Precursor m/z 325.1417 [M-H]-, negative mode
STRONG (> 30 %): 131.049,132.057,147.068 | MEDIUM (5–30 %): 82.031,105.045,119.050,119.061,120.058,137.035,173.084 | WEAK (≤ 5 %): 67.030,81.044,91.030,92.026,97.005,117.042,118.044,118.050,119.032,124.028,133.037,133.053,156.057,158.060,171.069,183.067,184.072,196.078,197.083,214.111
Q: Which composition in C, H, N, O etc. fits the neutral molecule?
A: C16H18N6O2
Q: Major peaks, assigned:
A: 173.084 C9H9N4-; 147.068 C7H7N4-; 137.035 C6H5N2O2-; 132.057 C7H6N3-; 120.058 C6H6N3-; 119.061 C7H7N2-; 105.045 C6H5N2-; 82.031 C4H4NO-
Q: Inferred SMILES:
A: Cc1cn2nc(NC3CCN(C(=O)c4ncoc4C)C3)ccc2n1
Q: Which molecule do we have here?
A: 1-(5-methyl-1,3-oxazole-4-carbonyl)-N-{2-methylimidazo[1,2-b]pyridazin-6-yl}pyrrolidin-3-amine
Q: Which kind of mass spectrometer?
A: Bruker timsTOF Pro 2
Q: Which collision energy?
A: 60 eV
Q: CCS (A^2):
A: 182.0
